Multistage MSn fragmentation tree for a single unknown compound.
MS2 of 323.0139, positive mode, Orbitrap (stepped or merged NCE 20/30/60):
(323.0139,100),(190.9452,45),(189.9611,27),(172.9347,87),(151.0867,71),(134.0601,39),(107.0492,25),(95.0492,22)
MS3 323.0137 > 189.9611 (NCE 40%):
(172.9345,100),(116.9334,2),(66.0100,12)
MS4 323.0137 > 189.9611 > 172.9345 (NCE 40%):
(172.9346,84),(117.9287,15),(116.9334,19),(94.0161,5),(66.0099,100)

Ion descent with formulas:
C12H12BrN4O2+ -(C8H7NO)-> C4H5BrN3O+ -(H3N)-> C4H2BrN2O+
ADDUCT	[M+H]+
FORMULA	C12H11BrN4O2
SMILES	COc1ccccc1C=NNC(=O)c1[nH]ncc1Br
NAME	4-bromo-N'-(2-methoxybenzylidene)-1H-pyrazole-5-carbohydrazide
